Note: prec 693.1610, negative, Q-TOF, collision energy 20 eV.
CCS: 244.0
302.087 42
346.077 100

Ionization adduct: [2M-H]-. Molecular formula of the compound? C14H18FNO6S. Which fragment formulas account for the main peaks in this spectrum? 346.077 C14H17FNO6S-, 302.087 C13H17FNO4S-. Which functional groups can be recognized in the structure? carboxylic acid; methoxy; sulfonamide; benzene ring; morpholine; aryl fluoride. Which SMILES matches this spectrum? COCCC1COCCN1S(=O)(=O)c1ccc(C(=O)O)c(F)c1.
